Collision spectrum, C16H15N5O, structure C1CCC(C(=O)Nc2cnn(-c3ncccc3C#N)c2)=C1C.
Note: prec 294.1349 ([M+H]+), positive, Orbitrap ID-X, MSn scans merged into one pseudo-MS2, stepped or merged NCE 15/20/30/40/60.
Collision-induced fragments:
[53.038, 8] C4H5+,[79.054, 47] C6H7+,[81.070, 60] C6H9+,[95.049, 3] C6H7O+,[109.064, 100] C7H9O+,[294.135, 94] C16H16N5O+.
